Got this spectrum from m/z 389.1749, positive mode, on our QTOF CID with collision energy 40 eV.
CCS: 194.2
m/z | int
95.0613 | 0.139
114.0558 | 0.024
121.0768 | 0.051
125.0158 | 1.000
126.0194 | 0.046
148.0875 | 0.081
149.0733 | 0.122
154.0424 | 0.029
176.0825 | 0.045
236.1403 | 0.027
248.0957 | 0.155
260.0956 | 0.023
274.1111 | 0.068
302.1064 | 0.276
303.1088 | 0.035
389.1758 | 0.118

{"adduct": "[M+H]+", "neutral_mass": "388.1666", "formula": "C20H25ClN4O2", "fragments": "302.1064 C16H17ClN3O+; 274.1111 C15H17ClN3+; 248.0957 C13H15ClN3+; 176.0825 C9H10N3O+; 148.0875 C8H10N3+; 125.0158 C7H6Cl+; 121.0768 C7H9N2+; 95.0613 C5H7N2+", "groups": "amide; tertiary amine; benzene ring; morpholine; pyrrolidine; pyrazole; aryl chloride", "smiles": "Cn1cc(C2CN(Cc3ccccc3Cl)CC2C(=O)N2CCOCC2)cn1"}
